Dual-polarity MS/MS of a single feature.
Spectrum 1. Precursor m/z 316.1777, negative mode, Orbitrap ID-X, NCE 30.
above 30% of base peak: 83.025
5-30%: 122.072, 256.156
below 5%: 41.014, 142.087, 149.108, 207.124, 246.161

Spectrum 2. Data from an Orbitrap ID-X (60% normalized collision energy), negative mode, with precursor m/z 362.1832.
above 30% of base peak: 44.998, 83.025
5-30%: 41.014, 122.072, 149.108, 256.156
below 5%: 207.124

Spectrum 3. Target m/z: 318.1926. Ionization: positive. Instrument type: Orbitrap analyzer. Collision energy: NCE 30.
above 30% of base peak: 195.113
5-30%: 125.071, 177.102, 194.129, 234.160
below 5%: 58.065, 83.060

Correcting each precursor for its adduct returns 317.1850 from 316.1777 as [M-H]-, 317.1850 from 362.1832 as [M+HCOO]-, 317.1853 from 318.1926 as [M+H]+.
1. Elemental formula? C16H23N5O2
2. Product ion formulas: from the [M+HCOO]- precursor, 256.156 C14H18N5-; 149.108 C9H13N2-; 122.072 C6H8N3-; 83.025 C3H3N2O-; 41.014 CHN2-
3. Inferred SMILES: Cc1nc(C(C)(C)NC(=O)c2cc(C3CCCCC3)[nH]n2)no1
4. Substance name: 3-cyclohexyl-N-[2-(5-methyl-1,2,4-oxadiazol-3-yl)propan-2-yl]-1H-pyrazole-5-carboxamide
